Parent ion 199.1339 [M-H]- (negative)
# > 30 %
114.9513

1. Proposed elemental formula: C11H20O3
2. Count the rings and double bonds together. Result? 2
3. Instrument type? Orbitrap ID-X
4. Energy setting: 60% (normalized)
